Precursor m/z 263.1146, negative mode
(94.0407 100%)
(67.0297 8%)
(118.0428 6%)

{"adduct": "[M-H]-", "formula": "C12H16N4O3", "precursor_ion": "C12H15N4O3-", "fragments": "94.0407 C4H4N3-", "smiles": "N(CC(C)C(=O)O)(C(=O)c1nccnc1N)C1CC1", "instrument": "Bruker timsTOF Pro 2", "collision_energy": "60 eV", "ccs": "157.4"}
